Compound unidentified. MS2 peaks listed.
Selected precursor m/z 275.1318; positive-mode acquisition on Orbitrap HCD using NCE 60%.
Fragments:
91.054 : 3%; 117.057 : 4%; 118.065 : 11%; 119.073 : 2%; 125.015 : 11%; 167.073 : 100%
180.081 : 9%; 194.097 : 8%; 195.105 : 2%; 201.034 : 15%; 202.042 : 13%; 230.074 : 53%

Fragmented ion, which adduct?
[M+H]+
Ion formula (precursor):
C16H20ClN2+
Main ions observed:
230.074 C14H13ClN+; 202.042 C12H9ClN+; 201.034 C12H8ClN+; 167.073 C12H9N+; 118.065 C8H8N+
What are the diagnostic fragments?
125.015 = chlorobenzyl; 91.054 = benzyl/tropylium
Candidate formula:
C16H19ClN2
Annotation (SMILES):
CN(C)CCC(c1ccc(Cl)cc1)c1ccccn1
Proposed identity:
Dexchlorpheniramine
